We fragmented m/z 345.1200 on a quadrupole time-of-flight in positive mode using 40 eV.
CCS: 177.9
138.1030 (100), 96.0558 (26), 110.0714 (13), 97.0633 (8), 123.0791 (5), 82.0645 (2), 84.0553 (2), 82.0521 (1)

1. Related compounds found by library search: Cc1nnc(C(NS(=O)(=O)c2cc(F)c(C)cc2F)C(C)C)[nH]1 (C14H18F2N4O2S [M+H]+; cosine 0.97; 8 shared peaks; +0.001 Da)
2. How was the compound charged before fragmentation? [M+H]+
3. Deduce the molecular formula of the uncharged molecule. C14H18F2N4O2S
4. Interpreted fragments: 138.1030 C7H12N3+; 96.0558 C4H6N3+
5. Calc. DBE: 7
6. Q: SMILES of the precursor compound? C(C)(C)C(NS(=O)(=O)c1cc(C)c(F)cc1F)c1nnc(C)[nH]1
7. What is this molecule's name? 2,4-difluoro-5-methyl-N-[2-methyl-1-(5-methyl-4H-1,2,4-triazol-3-yl)propyl]benzene-1-sulfonamide
